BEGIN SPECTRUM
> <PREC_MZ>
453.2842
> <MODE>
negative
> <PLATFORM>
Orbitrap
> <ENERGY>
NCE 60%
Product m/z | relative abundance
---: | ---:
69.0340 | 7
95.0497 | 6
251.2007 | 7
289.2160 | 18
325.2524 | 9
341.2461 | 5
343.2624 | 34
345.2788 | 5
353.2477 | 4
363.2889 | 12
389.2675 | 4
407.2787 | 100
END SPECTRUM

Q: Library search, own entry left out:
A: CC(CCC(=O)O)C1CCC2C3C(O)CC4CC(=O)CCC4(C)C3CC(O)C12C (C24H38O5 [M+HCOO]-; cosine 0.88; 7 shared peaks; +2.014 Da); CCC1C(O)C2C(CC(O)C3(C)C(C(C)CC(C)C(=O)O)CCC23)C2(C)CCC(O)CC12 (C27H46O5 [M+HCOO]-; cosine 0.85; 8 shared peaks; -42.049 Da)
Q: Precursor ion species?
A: [M+HCOO]-
Q: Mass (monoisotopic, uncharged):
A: 408.2876
Q: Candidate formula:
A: C24H40O5
Q: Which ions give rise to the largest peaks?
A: 407.2787 C24H39O5-; 363.2889 C23H39O3-; 343.2624 C23H35O2-; 325.2524 C23H33O-; 289.2160 C19H29O2-; 251.2007 C16H27O2-; 95.0497 C6H7O-; 69.0340 C4H5O-
Q: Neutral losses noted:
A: CH2O2 (formic acid from the adduct) to 407.2787
Q: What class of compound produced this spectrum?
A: Steroids and steroid derivatives / Bile acids, alcohols and derivatives
Q: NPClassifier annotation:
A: Terpenoids; Steroids
Q: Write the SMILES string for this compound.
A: CC(CCC(=O)O)C1CCC2C3C(O)CC4CC(O)CCC4(C)C3CC(O)C12C
Q: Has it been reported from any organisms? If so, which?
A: Homo sapiens, Caenorhabditis elegans
